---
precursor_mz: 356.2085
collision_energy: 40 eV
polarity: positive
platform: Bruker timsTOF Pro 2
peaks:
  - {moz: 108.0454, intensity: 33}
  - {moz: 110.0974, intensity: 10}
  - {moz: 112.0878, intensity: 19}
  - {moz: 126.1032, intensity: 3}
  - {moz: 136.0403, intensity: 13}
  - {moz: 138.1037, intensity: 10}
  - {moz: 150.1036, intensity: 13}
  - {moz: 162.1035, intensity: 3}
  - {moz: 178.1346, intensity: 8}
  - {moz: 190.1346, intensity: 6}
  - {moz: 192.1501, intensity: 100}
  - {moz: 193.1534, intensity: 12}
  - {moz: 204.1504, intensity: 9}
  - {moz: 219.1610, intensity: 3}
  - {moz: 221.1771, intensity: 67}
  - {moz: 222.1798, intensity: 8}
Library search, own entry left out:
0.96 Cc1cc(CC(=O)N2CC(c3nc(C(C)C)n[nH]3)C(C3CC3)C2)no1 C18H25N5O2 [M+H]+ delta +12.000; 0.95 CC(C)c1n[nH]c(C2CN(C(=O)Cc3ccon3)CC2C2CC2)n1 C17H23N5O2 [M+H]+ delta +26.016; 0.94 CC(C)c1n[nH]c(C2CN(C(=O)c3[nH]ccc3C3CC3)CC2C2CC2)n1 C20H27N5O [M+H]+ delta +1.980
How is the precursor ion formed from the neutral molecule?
[M+H]+
Formulas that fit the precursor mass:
C16H34FNO2S2 (-0.8 ppm), C19H25N5O2 (+1.1 ppm), C13H31Cl2N7 (-1.6 ppm), C18H29NO6 (+4.9 ppm), C12H30N5O5P (+7.8 ppm); 33 CHNOPSFCl formulas within 10 ppm
MolecularFormula:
C19H25N5O2
Q: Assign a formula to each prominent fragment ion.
221.1771 C12H21N4+, 192.1501 C11H18N3+, 150.1036 C8H12N3+, 112.0878 C5H10N3+, 108.0454 C6H6NO+
Unsaturation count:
10
Elucidated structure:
CC(C)c1n[nH]c(C2CN(C(=O)Cc3ccc(=O)[nH]c3)CC2C2CC2)n1
